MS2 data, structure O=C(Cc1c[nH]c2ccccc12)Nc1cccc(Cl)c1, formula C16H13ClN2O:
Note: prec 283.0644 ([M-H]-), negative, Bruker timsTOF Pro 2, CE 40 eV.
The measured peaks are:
{"msms": [[126.012,100,"C6H5ClN-"],[128.050,34,"C9H6N-"],[130.066,43,"C9H8N-"]]}
CCS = 166.5
